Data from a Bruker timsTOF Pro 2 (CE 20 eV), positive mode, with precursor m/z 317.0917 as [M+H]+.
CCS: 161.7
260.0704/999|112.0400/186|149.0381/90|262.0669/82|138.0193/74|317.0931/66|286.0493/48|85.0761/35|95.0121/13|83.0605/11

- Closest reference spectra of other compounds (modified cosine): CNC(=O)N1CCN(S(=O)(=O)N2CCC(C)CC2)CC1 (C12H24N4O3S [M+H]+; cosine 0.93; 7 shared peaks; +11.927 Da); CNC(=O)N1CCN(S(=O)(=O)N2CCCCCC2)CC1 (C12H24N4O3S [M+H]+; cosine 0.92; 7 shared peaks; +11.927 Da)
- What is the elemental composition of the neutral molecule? C11H16N4O5S
- Main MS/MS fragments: 260.0704 C9H14N3O4S+; 149.0381 C4H9N2O2S+; 112.0400 C5H6NO2+
- What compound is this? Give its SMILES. CNC(=O)N1CCN(S(=O)(=O)c2ccc(C(N)=O)o2)CC1
